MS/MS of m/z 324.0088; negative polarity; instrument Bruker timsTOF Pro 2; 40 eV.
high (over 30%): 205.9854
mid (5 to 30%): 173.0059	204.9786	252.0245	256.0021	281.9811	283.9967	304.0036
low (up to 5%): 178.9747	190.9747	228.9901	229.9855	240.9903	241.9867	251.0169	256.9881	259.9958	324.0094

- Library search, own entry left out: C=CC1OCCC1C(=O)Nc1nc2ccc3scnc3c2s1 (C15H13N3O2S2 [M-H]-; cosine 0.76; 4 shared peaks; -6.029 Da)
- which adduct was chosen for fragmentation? [M-H]-
- Which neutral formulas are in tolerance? C13H9F2N3OS2 (+1.7 ppm), C7H11F4N3O3S2 (-5.3 ppm), C10H13FNO6PS (-7.5 ppm), C12H17Cl2NOS2 (+9.9 ppm); 86 CHNOPSFCl formulas within 10 ppm
- Composition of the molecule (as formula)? C13H9F2N3OS2
- Formula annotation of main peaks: 304.0036 C13H7FN3OS2-, 283.9967 C13H6N3OS2-, 205.9854 C8H4N3S2-, 190.9747 C8H3N2S2-
- Functional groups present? amide, benzene ring, thiazole
- Give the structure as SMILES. O=C(Nc1nc2ccc3scnc3c2s1)C1CC(F)(F)C1
